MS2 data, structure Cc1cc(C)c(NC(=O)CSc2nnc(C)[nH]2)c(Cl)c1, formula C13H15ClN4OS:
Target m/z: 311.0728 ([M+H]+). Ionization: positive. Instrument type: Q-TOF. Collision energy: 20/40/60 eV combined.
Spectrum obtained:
84.0560 6
99.0015 29
128.0281 100
156.0232 78
156.0580 7
311.0730 9
